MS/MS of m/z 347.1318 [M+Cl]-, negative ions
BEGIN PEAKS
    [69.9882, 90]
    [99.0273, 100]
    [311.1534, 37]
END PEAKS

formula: C14H24N4O2S
rdbe: 5
smiles: CCCc1nnsc1C(=O)NC1CCN(CCOC)CC1
instrument: Orbitrap ID-X, MSn scans merged into one pseudo-MS2
collision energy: NCE 15/20/40/60 merged
